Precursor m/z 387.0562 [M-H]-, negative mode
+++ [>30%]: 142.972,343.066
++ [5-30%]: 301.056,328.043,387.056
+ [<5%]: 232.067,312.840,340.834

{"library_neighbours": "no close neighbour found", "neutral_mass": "388.0648", "formula": "C19H17ClN2O3S", "precursor_ion": "C19H16ClN2O3S-", "fragments": "343.066 C18H16ClN2OS-; 328.043 C17H13ClN2OS-; 301.056 C16H14ClN2S-; 142.972 C6H4ClS-", "neutral_losses": "CO2 (carbon dioxide) to 343.066", "class": "Indoles and derivatives / Indolyl carboxylic acids and derivatives", "smiles": "CC(=O)Nc1cccc2c1c(Sc1ccc(Cl)cc1)c(C)n2CC(=O)O", "instrument": "Orbitrap ID-X", "collision_energy": "NCE 20%"}
